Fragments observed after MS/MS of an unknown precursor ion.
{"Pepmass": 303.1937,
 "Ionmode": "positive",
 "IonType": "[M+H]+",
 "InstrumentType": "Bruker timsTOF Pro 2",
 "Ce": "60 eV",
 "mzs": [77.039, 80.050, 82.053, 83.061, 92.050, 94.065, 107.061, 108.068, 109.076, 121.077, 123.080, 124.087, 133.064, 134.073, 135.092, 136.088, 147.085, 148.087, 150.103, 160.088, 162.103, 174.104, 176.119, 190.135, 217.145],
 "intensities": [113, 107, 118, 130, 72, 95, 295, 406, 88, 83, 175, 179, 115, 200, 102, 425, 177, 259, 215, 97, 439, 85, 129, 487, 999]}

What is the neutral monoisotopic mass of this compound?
302.1855
Give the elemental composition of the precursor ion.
C15H23N6O+
Determine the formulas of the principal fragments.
190.135 C11H16N3+; 162.103 C9H12N3+; 150.103 C8H12N3+; 148.087 C8H10N3+; 136.088 C7H10N3+; 134.073 C7H8N3+; 108.068 C6H8N2+; 107.061 C6H7N2+
Identify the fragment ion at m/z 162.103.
C9H12N3+
Neutral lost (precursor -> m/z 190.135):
C4H7N3O
Which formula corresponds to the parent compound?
C15H22N6O
double_bond_equivalents:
8
What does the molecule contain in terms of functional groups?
methoxy; aniline nitrogen; piperidine; pyrimidine
Can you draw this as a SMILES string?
COCc1n[nH]c(C2CCCCN2c2cc(C)nc(C)n2)n1
So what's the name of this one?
4-{2-[3-(methoxymethyl)-1H-1,2,4-triazol-5-yl]piperidin-1-yl}-2,6-dimethylpyrimidine
